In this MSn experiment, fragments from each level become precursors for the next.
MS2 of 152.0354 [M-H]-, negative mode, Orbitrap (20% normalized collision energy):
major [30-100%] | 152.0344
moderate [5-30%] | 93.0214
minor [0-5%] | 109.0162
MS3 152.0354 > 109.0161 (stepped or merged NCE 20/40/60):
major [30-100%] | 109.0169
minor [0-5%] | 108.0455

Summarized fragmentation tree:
C7H6NO3- -(C2H3O)-> C5H3NO2-
formula: C7H7NO3
smiles: COC(=O)c1ccc(O)cn1
